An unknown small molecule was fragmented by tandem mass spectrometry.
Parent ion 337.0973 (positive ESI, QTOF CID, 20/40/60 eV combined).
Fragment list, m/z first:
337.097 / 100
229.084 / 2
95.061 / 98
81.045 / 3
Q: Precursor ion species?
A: [M+H]+
Q: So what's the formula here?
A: C14H16N4O4S
Q: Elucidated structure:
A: CN(C)S(=O)(=O)c1ccc2c(c1)oc(=O)n2Cc1nccn1C
